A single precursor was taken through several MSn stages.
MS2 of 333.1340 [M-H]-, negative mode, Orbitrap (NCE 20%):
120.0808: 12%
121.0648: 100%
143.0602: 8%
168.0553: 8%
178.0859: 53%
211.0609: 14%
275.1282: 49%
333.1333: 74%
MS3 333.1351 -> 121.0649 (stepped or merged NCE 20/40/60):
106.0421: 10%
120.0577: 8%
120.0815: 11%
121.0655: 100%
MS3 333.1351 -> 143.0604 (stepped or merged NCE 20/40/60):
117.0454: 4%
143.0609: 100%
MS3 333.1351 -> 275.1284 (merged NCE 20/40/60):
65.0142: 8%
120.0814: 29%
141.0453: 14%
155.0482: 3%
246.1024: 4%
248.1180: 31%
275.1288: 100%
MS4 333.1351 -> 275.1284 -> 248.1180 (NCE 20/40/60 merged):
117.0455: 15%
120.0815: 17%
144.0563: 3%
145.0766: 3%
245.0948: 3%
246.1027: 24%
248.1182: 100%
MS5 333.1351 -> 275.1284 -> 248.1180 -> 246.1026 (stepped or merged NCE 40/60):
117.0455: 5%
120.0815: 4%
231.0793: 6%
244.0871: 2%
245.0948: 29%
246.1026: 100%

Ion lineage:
C19H17N4O2- -(C10H10N2O2)-> C9H7N2-
C19H17N4O2- -(C2H2O2)-> C17H15N4- -(CHN)-> C16H14N3- -(H2)-> C16H12N3-
Formula	C19H18N4O2
Smiles	Cc1cc(C)cc(OCC(=O)NN=Cc2cnc3ccccc3n2)c1
Name	2-(3,5-dimethylphenoxy)-N'-(2-quinoxalinylmethylene)acetohydrazide
